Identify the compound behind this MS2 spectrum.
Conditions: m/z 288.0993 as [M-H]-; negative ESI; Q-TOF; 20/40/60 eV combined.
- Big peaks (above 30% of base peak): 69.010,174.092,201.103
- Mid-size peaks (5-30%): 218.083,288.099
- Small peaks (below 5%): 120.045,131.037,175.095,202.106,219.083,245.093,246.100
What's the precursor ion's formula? C14H14N3O4-. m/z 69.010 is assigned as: C2HN2O-. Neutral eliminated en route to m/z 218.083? C2H2N2O. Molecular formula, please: C14H15N3O4. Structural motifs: carboxylic acid; amide; benzene ring. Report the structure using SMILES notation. CC(C)C(NC(=O)c1ccc(C(=O)O)cc1)c1ncon1.
